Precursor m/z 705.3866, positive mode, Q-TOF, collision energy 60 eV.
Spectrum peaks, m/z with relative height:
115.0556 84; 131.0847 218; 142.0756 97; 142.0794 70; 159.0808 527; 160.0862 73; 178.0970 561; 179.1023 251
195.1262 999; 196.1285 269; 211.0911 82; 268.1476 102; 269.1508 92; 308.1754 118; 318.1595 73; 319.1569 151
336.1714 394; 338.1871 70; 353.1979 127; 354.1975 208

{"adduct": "[2M+H]+", "formula": "C20H24N4O2", "smiles": "CC1C(C(=O)N2CCC(c3nc(C(N)=O)c[nH]3)CC2)C1c1ccccc1"}
